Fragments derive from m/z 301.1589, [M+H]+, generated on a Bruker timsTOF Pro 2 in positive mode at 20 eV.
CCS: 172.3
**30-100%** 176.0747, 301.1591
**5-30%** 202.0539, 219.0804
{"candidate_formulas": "C14H22ClFN4 (-0.3 ppm), C14H24N2O3S (+2.9 ppm), C12H26FO5P (+4.8 ppm), C10H24N2O8 (-5.5 ppm), C14H24F4S (-6.2 ppm); 28 CHNOPSFCl formulas within 10 ppm", "formula": "C14H24N2O3S", "smiles": "CC1(C)CC(NC(=O)N2CC3CS(=O)(=O)CC3(C)C2)C1"}
